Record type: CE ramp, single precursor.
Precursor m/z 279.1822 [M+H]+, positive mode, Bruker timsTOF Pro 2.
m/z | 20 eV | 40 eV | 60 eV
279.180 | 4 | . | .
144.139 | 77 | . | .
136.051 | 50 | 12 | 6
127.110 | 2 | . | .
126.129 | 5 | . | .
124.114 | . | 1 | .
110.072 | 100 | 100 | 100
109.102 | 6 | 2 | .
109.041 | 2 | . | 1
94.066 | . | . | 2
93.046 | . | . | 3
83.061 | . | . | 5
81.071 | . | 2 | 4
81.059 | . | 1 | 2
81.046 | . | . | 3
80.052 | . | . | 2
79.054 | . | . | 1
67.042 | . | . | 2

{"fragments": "144.139 C8H18NO+, 136.051 C6H6N3O+, 110.072 C5H8N3+", "formula": "C14H22N4O2", "smiles": "Cc1nnccc1NC(=O)NCCC1CCCCC1O"}
